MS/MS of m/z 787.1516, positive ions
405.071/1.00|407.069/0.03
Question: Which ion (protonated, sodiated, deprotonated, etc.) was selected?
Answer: [2M+Na]+
Question: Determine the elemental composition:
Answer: C20H18N2O2S2
Question: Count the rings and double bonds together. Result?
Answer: 13
Question: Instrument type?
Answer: Bruker timsTOF Pro 2
Question: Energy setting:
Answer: 20/40/60 eV combined
Question: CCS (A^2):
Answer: 269.8
